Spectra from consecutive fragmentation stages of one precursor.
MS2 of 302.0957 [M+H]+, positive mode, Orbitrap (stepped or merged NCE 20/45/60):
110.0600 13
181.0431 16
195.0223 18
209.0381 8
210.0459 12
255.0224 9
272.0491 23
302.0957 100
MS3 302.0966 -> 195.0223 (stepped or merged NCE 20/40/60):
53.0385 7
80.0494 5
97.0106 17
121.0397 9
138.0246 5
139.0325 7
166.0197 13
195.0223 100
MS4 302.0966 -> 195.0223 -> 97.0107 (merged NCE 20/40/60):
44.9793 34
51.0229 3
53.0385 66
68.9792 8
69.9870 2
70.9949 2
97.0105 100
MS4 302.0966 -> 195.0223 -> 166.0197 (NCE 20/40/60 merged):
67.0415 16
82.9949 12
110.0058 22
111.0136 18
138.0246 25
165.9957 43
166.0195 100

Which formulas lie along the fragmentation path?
C15H16N3O2S+ -(C7H9N)-> C8H7N2O2S+ -(CHO)-> C7H6N2OS+
Formula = C15H15N3O2S
Smiles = COc1ccc(OC)c2sc(NCc3ccccn3)nc12
